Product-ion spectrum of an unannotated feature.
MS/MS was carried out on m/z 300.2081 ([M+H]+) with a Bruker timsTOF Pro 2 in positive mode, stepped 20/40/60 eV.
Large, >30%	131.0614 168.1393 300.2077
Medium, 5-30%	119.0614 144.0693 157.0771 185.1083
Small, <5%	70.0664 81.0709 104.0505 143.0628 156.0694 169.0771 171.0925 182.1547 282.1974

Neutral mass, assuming [M+H]+: 300.2081 - 1.0073 = 299.2008 Da.
At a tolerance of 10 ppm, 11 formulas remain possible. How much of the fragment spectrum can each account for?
C15H26FN3O2 -0.3 ppm, 50%
C16H30NO2P -2.0 ppm, 50%
C17H30ClNO -2.6 ppm, 50%
C18H25N3O +3.5 ppm, 97%
C15H29N3OS -7.7 ppm, 49%
Chosen: C18H25N3O. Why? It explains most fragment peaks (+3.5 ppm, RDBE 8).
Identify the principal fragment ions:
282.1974 C18H24N3+, loss of water (H2O)
185.1083 C12H13N2+, loss of C6H13NO
169.0771 C11H9N2+, loss of C7H17NO
168.1393 C10H18NO+, loss of C8H8N2
157.0771 C10H9N2+, loss of C8H17NO
144.0693 C9H8N2+, loss of C9H18NO
131.0614 C8H7N2+, loss of C10H19NO
119.0614 C7H7N2+, loss of C11H19NO
Proposed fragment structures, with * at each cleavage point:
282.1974 *C(CCC=C)CN1CCCC(c2c[nH]c3ncccc23)C1
185.1083 *CCCC(C*)c1c[nH]c2ncccc12
168.1393 *CCCN(C*)CC(O)CCC=C
131.0614 *C(*)c1c[nH]c2ncccc12
Final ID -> C=CCCC(O)CN1CCCC(c2c[nH]c3ncccc23)C1 | C18H25N3O
